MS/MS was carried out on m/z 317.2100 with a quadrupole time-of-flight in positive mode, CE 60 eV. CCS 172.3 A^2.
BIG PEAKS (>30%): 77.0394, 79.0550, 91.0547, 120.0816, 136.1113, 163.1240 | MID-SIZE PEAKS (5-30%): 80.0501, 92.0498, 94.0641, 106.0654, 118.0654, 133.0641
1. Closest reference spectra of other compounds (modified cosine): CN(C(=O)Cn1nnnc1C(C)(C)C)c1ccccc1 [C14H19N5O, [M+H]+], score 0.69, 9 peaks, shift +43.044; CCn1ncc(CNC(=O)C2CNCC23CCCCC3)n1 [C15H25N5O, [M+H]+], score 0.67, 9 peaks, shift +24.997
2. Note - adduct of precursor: [M+H]+
3. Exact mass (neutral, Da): 316.2012
4. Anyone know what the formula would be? C16H24N6O
5. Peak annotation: 163.1240 C10H15N2+; 91.0547 C7H7+; 79.0550 C6H7+
6. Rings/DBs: 8
7. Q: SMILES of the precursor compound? COCc1n[nH]c(C2CN(CCn3ccnc3)CC2C2CC2)n1
